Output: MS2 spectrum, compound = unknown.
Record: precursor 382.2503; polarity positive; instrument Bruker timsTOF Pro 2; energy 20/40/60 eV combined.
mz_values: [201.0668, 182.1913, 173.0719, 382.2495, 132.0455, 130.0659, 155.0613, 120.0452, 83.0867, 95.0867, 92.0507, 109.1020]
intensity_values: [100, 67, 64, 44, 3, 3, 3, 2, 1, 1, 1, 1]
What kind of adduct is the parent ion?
[M+H]+
Which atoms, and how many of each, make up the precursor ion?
C23H32N3O2+
Formula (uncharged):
C23H31N3O2
SMILES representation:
O=C(CCc1nc2ccccc2c(=O)[nH]1)N1CCCC1CCC1CCCCC1
